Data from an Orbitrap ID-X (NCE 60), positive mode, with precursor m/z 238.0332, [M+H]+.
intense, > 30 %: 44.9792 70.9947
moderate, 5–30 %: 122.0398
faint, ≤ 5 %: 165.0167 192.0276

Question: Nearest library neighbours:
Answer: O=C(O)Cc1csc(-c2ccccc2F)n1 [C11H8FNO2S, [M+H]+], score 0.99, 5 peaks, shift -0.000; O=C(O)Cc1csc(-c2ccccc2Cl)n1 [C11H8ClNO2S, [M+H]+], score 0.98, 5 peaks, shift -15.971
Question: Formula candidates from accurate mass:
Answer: C11H8FNO2S (-0.2 ppm), C5H7F4NO5 (-0.5 ppm), C6H11F4NS2 (-4.1 ppm), C8H6F3NO4 (+4.4 ppm), C14H7NOS (+4.6 ppm); 7 CHNOPSFCl formulas within 5 ppm
Question: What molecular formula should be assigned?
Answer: C11H8FNO2S
Question: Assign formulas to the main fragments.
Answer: 192.0276 C10H7FNS+
Question: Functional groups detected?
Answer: carboxylic acid, benzene ring, thiazole, aryl fluoride
Question: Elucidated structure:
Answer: O=C(O)Cc1csc(-c2ccc(F)cc2)n1
